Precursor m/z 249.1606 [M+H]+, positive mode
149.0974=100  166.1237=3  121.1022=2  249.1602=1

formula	C14H20N2O2
rdbe	6
name	1-[2-(4-hydroxy-3,5-dimethylphenyl)ethyl]-3-(prop-2-en-1-yl)urea
smiles	c1c(CCNC(=O)NCC=C)cc(C)c(O)c1C
instrument	Bruker timsTOF Pro 2
collision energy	20 eV
ccs	156.6
